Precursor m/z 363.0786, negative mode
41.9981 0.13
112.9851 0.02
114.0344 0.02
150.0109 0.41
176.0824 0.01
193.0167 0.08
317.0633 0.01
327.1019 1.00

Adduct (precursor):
[M+Cl]-
Suggest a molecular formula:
C17H17ClN4O
Which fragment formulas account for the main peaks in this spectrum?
327.1019 C17H16ClN4O-; 193.0167 C9H6ClN2O-; 150.0109 C8H5ClN-; 41.9981 CNO-
What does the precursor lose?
ClH (hydrogen chloride) to 327.1019
Q: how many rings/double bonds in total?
11
Inferred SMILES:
O=C(c1cc2cc(Cl)ccc2[nH]1)N1CCCCC1c1ncc[nH]1
Instrument:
Orbitrap ID-X
Collision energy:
NCE 15/20/60 merged
